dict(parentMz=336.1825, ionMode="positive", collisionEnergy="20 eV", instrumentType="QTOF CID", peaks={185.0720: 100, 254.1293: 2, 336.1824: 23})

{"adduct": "[M+H]+", "neutral_mass": "335.1746", "precursor_ion": "C19H22N5O+", "fragments": "185.0720 C11H9N2O+", "formula": "C19H21N5O", "rdbe": "12", "smiles": "Cc1nn(-c2ccccc2)cc1C(=O)N1CCCC1c1cnn(C)c1"}
